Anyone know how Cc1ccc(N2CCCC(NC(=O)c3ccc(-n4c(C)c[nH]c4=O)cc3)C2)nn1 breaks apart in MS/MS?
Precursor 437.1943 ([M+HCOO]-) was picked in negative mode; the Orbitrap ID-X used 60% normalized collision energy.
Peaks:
44.9977	999
92.0500	594	C6H6N-
173.0716	261	C10H9N2O-
